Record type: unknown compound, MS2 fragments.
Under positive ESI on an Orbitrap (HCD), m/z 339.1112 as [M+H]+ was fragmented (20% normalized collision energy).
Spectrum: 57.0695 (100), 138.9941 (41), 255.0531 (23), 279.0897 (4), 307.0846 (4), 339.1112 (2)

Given [M+H]+, one obtains M = 339.1112 - 1.0073 = 338.1039 Da.
Q: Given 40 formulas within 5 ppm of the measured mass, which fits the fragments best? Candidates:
C9H19ClN8O2S -0.3 ppm, 100%
C16H19ClN2O4 +1.7 ppm, 100%
C15H19N2O5P +2.3 ppm, 100%
C14H15FN4O5 +3.8 ppm, 100%
C12H17F3N4O2S +4.4 ppm, 100%
Fragment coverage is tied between C16H19ClN2O4 and C15H19N2O5P; the assignment is C16H19ClN2O4 (+1.7 ppm, RDBE 8).
Candidate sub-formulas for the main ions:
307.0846 C15H16ClN2O3+, loss of methanol (CH4O)
279.0897 C14H16ClN2O2+, loss of C2H4O2
255.0531 C11H12ClN2O3+, loss of C5H8O
138.9941 C7H4ClO+, loss of C9H16N2O3
57.0695 C4H9+, loss of C12H11ClN2O4; butyl cation
It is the C16H19ClN2O4 compound drawn as O=C(OC)C1=NN(C(=O)c2cccc(Cl)c2)C(O)(C(C)(C)C)C1.
